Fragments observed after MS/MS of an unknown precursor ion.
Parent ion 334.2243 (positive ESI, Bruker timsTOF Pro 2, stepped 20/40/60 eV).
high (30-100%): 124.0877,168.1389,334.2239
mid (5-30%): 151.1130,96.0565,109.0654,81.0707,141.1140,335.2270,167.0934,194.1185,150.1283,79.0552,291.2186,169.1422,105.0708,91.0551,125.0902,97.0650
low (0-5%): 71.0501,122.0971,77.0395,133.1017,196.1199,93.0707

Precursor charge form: [M+H]+
Neutral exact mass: 333.2165
Give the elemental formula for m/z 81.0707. C6H9+
What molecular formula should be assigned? C17H27N5O2
Which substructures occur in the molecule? urea
Identify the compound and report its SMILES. c1(C)nn(CC)nc1CNC(=O)N1CC2(CCC2)C1C1CCCO1
Putative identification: N-[(2-ethyl-5-methyl-2H-1,2,3-triazol-4-yl)methyl]-1-(oxolan-2-yl)-2-azaspiro[3.3]heptane-2-carboxamide
